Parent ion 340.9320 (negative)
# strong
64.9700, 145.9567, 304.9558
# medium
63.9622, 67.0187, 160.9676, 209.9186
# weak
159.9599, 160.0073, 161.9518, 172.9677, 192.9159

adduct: [M+Cl]-
candidate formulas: C13H4Cl2F4 (-0.1 ppm), C10H8Cl2N2O3S (-2.2 ppm), C9H5ClF5O2P (-3.2 ppm); 30 CHNOPSFCl formulas within 5 ppm
formula: C10H8Cl2N2O3S
precursor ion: C10H8Cl3N2O3S-
fragments: 304.9558 C10H7Cl2N2O3S-; 145.9567 C5H2Cl2N-; 64.9700 HO2S-
rdbe: 7
smiles: O=S(=O)(NCc1ccco1)c1cnc(Cl)c(Cl)c1
instrument: Orbitrap ID-X, MSn scans merged into one pseudo-MS2
collision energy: stepped or merged NCE 15/20/40/60
